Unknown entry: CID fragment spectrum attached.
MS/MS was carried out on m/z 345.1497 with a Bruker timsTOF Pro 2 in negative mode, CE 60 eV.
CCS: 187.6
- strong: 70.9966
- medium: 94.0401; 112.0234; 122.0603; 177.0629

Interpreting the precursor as [M-H]- gives M = 345.1497 + 1.0073, i.e. 346.1570 Da.
10 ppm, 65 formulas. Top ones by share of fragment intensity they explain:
C16H22N6OS -1.7 ppm, 100%
C11H22F4N6S +2.0 ppm, 100%
C15H26N2O5S +2.1 ppm, 100%
C11H22F4N6S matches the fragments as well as C16H22N6OS; still, the formula is C16H22N6OS (-1.7 ppm, RDBE 9).
Interpreting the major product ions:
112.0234 C5H6NS-, loss of C11H15N5O
94.0401 C4H4N3-, loss of C12H17N3OS
Verdict: Cc1nc2c(s1)C(N(C)C(=O)Nc1cncnc1N(C)C)CCC2 (formula C16H22N6OS).
